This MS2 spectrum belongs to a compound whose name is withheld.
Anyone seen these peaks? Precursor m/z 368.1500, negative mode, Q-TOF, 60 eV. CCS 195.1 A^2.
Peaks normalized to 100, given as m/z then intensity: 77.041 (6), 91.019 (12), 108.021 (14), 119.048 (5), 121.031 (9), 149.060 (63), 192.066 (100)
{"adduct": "[M-H]-", "formula": "C21H23NO5", "groups": "carboxylic acid, amide, benzene ring", "smiles": "CCC(CNC(=O)c1ccc2c(c1)OCCCO2)(C(=O)O)c1ccccc1"}
